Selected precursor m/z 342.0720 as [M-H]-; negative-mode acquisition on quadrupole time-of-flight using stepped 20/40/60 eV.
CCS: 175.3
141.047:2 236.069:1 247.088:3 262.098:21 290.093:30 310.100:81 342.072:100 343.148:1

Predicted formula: C17H14FN3O2S. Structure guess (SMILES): c1(SCc2ccc(C(N)=O)cc2)nnc(Cc2ccccc2F)o1.
